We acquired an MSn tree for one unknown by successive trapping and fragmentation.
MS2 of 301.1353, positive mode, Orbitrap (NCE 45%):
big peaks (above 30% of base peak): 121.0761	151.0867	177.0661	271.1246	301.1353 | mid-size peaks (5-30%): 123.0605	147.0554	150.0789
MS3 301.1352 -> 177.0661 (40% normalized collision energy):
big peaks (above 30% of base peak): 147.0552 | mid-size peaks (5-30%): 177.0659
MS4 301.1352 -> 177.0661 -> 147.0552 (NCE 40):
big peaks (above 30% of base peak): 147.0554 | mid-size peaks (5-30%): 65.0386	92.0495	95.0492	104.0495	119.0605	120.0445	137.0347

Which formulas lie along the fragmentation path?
C17H18FN2O2+ -(C8H9F)-> C9H9N2O2+ -(CH2O)-> C8H7N2O+
Selected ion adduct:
[M+H]+
Top-ranked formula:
C17H17FN2O2
Proposed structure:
c1c(NC(=O)C(C)c2cccc(F)c2)cnc2c1COCC2
